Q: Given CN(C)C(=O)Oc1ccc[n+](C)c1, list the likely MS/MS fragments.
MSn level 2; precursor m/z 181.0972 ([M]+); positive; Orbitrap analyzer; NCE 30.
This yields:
# strong (over 30%)
72.0441 [C3H6NO+]
# medium (5 to 30%)
124.0754, 181.0972 [C9H13N2O2+]
